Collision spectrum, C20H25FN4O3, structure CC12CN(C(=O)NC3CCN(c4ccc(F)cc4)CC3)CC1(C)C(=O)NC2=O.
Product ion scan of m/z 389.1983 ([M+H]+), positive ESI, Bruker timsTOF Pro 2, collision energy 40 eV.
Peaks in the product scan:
Product m/z: 122.041,124.057,124.076,150.072,152.071,169.098,176.088,178.103,195.078,221.109,250.119,278.151,389.199
rel. int.: 3,19,4,10,3,4,6,100,20,36,2,12,3
ann: C7H5FN+,C7H7FN+,-,C9H9FN+,C8H10NO2+,-,C11H11FN+,C11H13FN+,C9H11N2O3+,C12H14FN2O+,C12H16N3O3+,C14H20N3O3+,C20H26FN4O3+
